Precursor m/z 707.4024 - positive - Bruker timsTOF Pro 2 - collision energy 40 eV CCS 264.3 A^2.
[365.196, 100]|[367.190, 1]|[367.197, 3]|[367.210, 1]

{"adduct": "[2M+Na]+", "formula": "C19H26N4O2", "fragments": "365.196 C19H26N4NaO2+"}
